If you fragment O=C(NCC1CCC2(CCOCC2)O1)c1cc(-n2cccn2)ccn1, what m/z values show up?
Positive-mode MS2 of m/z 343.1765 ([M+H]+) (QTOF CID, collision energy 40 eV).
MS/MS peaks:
| m/z | rel. int. |
|---|---|
| 77.039 | 6 |
| 79.054 | 10 |
| 81.070 | 5 |
| 91.055 | 25 |
| 93.070 | 8 |
| 107.086 | 8 |
| 119.086 | 12 |
| 137.097 | 5 |
| 144.056 | 100 |
| 162.067 | 5 |
| 172.052 | 34 |
| 189.078 | 7 |
| 190.062 | 4 |
| 201.078 | 15 |
| 227.094 | 9 |
